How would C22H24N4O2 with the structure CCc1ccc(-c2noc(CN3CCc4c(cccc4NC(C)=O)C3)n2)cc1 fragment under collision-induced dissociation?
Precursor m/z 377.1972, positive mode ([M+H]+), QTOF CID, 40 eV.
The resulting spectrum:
**+++ [over 30%]** 132.081 [C9H10N+]; 174.092 [C11H12NO+]; 203.119 [C12H15N2O+]
**+ [up to 5%]** 133.065 [C9H9O+]; 144.082 [C10H10N+]; 161.108 [C10H13N2+]
Collision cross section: 201.2
